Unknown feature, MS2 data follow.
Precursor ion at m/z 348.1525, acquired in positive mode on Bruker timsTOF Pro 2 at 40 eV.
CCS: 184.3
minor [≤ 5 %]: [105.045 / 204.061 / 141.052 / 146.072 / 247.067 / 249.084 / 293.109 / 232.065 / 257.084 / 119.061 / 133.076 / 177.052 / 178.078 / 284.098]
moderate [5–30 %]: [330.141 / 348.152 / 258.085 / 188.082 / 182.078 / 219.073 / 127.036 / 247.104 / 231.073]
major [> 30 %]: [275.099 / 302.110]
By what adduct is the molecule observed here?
[M+H]+
Write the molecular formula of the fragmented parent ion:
C18H20F2N3O2+
Chemical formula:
C18H19F2N3O2
Double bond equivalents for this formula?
10
Functional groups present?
amide; aniline nitrogen; benzene ring; pyridine; morpholine; aryl fluoride
Q: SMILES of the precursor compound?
CCNC(=O)c1cc(N2CCOC(c3ccc(F)c(F)c3)C2)ccn1
